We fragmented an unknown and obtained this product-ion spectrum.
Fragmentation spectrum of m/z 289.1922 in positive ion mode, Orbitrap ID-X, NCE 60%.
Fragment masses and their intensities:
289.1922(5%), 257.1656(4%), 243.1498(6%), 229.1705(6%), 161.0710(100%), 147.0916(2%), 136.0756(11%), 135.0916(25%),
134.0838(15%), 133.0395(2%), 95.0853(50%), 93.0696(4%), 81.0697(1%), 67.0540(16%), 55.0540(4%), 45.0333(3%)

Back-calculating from [M+H]+, 289.1922 - 1.0073 yields a neutral mass of 288.1849 Da.
5 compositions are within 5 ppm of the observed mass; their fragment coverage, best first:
C17H24N2O2 +4.0 ppm, 100%
C10H24N8S +1.6 ppm, 46%
C14H25FN2O3 0.0 ppm, 38%
C15H29O3P -1.8 ppm, 35%
Assigning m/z 161.0710 as C9H9N2O+ works for C17H24N2O2; the same peak has no subformula in C10H24N8S.
C17H24N2O2 is favoured by the fragmentation data (+4.0 ppm; RDBE 7).
MS2 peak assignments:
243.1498 C15H19N2O+, loss of C2H6O
161.0710 C9H9N2O+, loss of C8H16O
136.0756 C8H10NO+, loss of C9H15NO
135.0916 C8H11N2+, loss of C9H14O2
134.0838 C8H10N2+, loss of C9H15O2
95.0853 C7H11+, loss of C10H14N2O2
67.0540 C5H7+, loss of C12H18N2O2
Structural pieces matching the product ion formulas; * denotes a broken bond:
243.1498 *C1(C(=O)Nc2cnc3c(c2)CCC3)CCCCC1
161.0710 *C(=O)Nc1cnc2c(c1)CCC2
136.0756 *CC1(C(=O)N*)CCCCC1
135.0916 *Nc1cnc2c(c1)CCC2
Correct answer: COCC1(C(=O)Nc2cnc3c(c2)CCC3)CCCCC1 with formula C17H24N2O2
